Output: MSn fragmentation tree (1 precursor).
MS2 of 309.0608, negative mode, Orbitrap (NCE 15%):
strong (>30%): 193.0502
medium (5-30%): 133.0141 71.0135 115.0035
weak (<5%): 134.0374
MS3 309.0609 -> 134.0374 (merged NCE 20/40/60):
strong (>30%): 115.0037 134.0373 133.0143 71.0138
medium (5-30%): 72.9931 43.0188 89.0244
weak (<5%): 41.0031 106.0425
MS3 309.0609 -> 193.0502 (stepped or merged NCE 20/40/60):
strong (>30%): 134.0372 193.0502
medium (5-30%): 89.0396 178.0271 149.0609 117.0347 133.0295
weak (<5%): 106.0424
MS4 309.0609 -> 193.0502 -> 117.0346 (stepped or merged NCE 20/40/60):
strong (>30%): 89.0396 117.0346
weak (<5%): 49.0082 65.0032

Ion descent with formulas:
C14H13O8- -(C6H7O6)-> C8H6O2-
C14H13O8- -(C4H4O4)-> C10H9O4- -(C2H4O3)-> C8H5O-
1. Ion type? [M-H]-
2. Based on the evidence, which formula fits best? C14H14O8
3. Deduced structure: COc1cc(C=CC(=O)OC(CC(=O)O)C(=O)O)ccc1O
4. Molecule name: feruloyl malate
